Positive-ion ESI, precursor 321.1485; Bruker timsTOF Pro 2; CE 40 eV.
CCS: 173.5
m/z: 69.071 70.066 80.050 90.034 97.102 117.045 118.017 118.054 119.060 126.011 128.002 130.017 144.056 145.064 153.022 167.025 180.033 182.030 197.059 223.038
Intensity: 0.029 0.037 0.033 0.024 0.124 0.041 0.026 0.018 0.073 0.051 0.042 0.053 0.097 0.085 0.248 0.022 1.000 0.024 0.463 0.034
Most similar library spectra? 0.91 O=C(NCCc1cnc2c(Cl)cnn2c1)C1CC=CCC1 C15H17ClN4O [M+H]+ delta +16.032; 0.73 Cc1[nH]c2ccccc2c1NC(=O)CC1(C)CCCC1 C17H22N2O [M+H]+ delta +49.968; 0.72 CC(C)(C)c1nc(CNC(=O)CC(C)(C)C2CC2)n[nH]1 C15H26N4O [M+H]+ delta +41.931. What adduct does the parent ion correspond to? [M+H]+. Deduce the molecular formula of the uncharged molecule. C16H21ClN4O. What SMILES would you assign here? n1cc(CCNC(=O)C(C)(C)C2CCC2)cn2ncc(Cl)c12.
